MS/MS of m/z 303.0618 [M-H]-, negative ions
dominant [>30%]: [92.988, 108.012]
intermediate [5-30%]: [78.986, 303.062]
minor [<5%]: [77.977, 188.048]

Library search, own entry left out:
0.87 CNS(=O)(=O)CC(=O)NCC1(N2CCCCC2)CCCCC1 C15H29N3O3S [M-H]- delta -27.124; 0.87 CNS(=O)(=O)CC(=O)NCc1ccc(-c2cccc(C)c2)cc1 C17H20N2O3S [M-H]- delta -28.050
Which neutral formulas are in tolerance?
C12H14F2N2O3S (-0.8 ppm), C10H19F2O4PS (-6.2 ppm), C10H22ClO4PS (+8.5 ppm), C16H14FO3P (+8.6 ppm); 66 CHNOPSFCl formulas within 10 ppm
Top-ranked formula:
C12H14F2N2O3S
Molecular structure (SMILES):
CNS(=O)(=O)CC(=O)NC1CC1c1cccc(F)c1F
Q: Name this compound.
N-[2-(2,3-difluorophenyl)cyclopropyl]-2-(methylsulfamoyl)acetamide
Instrument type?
Bruker timsTOF Pro 2
Which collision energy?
stepped 20/40/60 eV
Collision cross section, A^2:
175.2
